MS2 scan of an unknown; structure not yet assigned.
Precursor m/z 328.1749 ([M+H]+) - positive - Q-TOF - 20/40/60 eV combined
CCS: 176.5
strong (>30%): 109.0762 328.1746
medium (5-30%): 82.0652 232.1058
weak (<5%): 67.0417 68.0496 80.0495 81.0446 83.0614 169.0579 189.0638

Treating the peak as [M+H]+ leaves a neutral of 328.1749 - 1.0073 = 327.1676 Da.
29 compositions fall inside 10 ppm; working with C15H20F3N5 (+1.7 ppm; RDBE 7).
Fragment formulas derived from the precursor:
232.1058 C10H13F3N3+, loss of C5H8N2
109.0762 C6H9N2+, loss of C9H12F3N3
83.0614 C4H7N2+, loss of C11H14F3N3
82.0652 C5H8N+, loss of C10H13F3N4
The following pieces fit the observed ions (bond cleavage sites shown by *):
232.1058 *CN1CCCC(c2cc(C(F)(F)F)[nH]n2)C1
109.0762 *CCc1cnn(C)c1
83.0614 *c1cnn(C)c1
82.0652 *C1CCCN(*)C1
Structure: n1[nH]c(C(F)(F)F)cc1C1CCCN(CCc2cnn(C)c2)C1 (C15H20F3N5).
